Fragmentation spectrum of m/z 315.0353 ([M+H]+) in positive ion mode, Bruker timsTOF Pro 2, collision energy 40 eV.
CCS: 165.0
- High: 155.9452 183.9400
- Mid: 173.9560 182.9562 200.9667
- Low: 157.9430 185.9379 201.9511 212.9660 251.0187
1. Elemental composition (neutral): C12H15BrN2O3
2. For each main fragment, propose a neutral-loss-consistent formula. 200.9667 C6H6BrN2O+, 183.9400 C6H3BrNO+, 155.9452 C5H3BrN+
3. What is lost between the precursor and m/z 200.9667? C6H10O2
4. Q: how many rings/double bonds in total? 6
5. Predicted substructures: carboxylic acid; amide; pyridine; aryl bromide
6. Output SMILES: CCC(C)C(NC(=O)c1ccc(Br)cn1)C(=O)O
7. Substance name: (2S,3S)-2-[(5-bromopyridin-2-yl)formamido]-3-methylpentanoic acid
